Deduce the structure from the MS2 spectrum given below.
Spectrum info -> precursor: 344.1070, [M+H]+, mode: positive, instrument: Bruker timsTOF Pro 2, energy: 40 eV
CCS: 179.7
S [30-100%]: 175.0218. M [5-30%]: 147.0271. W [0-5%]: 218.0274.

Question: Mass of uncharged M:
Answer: 343.0991
Question: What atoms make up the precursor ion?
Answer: C17H18N3O3S+
Question: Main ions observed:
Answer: 175.0218 C10H7OS+, 147.0271 C9H7S+
Question: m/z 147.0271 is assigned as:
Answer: C9H7S+
Question: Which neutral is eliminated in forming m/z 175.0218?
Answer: C7H11N3O2
Question: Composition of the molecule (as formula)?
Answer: C17H17N3O3S
Question: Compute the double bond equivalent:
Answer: 11
Question: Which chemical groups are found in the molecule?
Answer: amide; benzene ring; morpholine; thiophene
Question: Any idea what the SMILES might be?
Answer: Cc1nnc(C2COCCN2C(=O)c2sc3ccccc3c2C)o1
Question: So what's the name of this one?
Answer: 3-(5-methyl-1,3,4-oxadiazol-2-yl)-4-(3-methyl-1-benzothiophene-2-carbonyl)morpholine
